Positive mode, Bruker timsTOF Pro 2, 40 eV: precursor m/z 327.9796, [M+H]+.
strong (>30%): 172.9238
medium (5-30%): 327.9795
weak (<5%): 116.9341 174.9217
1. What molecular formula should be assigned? C10H9BrF3NO3
2. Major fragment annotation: 172.9238 C5H2BrO2+, 116.9341 C3H2Br+
3. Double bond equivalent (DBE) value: 5
4. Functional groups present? amide; alcohol; pyrrolidine; furan; trifluoromethyl; aryl bromide
5. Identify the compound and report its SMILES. O=C(c1ccc(Br)o1)N1CCC(O)(C(F)(F)F)C1
